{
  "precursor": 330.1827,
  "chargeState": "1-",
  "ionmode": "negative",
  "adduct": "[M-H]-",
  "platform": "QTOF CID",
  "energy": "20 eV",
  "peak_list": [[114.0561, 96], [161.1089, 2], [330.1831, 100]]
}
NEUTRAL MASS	331.1896
FORMULA	C18H25N3O3
PRECURSOR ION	C18H24N3O3-
SMILES	O=C(O)C1CCCN1C(=O)CCN1CCN(c2ccccc2)CC1
